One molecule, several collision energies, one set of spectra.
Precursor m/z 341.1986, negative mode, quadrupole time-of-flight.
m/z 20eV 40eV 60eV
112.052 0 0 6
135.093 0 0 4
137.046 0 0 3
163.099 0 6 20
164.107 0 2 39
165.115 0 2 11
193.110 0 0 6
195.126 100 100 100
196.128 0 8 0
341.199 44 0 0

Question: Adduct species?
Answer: [M-H]-
Question: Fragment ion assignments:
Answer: 195.126 C9H15N4O-, 165.115 C8H13N4-, 164.107 C10H14NO-, 163.099 C8H11N4-
Question: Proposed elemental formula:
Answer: C19H26N4O2
Question: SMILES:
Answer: COCc1n[nH]c(C2CCCCN2C(=O)Cc2c(C)cccc2C)n1
